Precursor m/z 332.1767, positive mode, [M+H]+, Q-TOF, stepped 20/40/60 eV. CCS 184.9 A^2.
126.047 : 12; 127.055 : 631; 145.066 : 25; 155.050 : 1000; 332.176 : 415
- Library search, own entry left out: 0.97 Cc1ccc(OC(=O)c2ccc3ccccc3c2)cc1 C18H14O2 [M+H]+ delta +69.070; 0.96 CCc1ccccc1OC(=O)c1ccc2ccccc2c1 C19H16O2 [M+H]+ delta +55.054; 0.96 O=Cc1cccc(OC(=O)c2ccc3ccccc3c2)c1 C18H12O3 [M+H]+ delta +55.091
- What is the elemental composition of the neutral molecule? C21H21N3O
- Note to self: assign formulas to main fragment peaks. 155.050 C11H7O+; 127.055 C10H7+
- Suggested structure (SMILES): O=C(c1cccc2ccccc12)N1CCC(Nc2cccnc2)CC1
